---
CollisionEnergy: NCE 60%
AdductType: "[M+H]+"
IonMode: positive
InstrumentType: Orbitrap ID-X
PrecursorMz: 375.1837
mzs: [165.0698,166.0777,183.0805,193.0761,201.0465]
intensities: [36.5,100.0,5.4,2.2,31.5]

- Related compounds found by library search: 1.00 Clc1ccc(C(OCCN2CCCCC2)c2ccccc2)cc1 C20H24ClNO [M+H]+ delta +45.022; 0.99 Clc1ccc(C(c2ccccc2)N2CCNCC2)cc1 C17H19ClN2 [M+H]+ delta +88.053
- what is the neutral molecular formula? C21H27ClN2O2
- Can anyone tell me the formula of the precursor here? C21H28ClN2O2+
- Which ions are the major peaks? 201.0465 C13H10Cl+; 166.0777 C13H10+; 165.0698 C13H9+
- Molecule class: Benzenoids > Benzene and substituted derivatives > Diphenylmethanes
- Identify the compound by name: hydroxyzine
- SMILES: N1(CCOCCO)CCN(C(c2ccccc2)c2ccc(Cl)cc2)CC1
